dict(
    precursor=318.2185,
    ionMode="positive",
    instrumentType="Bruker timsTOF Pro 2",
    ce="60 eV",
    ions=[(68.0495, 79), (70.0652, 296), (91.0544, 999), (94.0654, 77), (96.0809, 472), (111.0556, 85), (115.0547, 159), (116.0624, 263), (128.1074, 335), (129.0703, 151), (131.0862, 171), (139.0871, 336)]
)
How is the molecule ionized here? [M+H]+. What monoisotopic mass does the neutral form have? 317.2103. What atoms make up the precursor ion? C18H28N3O2+. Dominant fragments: 139.0871 C7H11N2O+; 131.0862 C10H11+; 128.1074 C7H14NO+; 116.0624 C9H8+; 115.0547 C9H7+; 96.0809 C6H10N+; 91.0544 C7H7+; 70.0652 C4H8N+. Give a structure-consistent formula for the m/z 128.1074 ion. C7H14NO+. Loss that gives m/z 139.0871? C11H17NO. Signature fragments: 91.0544 = benzyl/tropylium, 70.0652 = pyrrolinium (proline/pyrrolidine immonium). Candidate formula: C18H27N3O2. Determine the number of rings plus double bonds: 7. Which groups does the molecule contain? methoxy; tertiary amine; urea; benzene ring; pyrrolidine. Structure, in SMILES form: COCCN1CCC(NC(=O)NC2CC(c3ccccc3)C2)C1.
